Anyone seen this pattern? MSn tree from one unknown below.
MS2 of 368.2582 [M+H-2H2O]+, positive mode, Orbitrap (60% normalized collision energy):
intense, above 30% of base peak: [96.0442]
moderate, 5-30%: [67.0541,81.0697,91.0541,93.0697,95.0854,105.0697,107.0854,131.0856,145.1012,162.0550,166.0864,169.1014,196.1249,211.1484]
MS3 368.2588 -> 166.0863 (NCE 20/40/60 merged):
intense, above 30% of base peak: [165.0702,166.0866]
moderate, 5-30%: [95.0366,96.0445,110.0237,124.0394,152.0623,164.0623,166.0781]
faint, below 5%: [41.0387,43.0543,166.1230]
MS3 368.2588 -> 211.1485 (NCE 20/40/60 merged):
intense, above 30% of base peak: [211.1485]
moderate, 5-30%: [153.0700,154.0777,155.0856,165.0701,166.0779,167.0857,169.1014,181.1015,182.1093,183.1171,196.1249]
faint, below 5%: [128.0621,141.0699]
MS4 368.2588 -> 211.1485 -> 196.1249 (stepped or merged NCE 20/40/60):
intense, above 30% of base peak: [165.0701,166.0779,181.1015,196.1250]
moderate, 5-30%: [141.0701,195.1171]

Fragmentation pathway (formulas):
C24H34NO2+ -(C8H15NO2)-> C16H19+ -(CH3)-> C15H16+
{"formula": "C24H37NO4", "smiles": "COC1CC(=O)C23C(=O)NC(CC(C)C)C2C(C)C(C)=CC3C=C(C)CCC1O"}
